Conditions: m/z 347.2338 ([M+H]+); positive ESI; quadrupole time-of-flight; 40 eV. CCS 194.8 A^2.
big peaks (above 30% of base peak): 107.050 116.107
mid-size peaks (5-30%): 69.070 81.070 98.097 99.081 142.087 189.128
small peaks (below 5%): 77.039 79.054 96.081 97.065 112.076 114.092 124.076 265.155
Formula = C20H30N2O3
Name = N-{[3-(cyclohexyloxy)phenyl]methyl}-3-(2-hydroxyethyl)pyrrolidine-1-carboxamide
Smiles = O=C(NCc1cccc(OC2CCCCC2)c1)N1CCC(CCO)C1
